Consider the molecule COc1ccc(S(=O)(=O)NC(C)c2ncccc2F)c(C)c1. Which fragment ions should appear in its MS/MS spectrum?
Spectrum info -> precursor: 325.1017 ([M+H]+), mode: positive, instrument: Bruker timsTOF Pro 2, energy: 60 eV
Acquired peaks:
65.0393|4; 71.0299|2; 76.0188|6; 77.0393|41; 78.0469|31; 84.0377|3;
91.0549|64; 96.0250|23; 97.0453|4; 98.0407|11; 104.0502|12; 105.0344|3;
106.0417|10; 109.0654|3; 121.0653|29; 124.0561|100; 137.0604|6
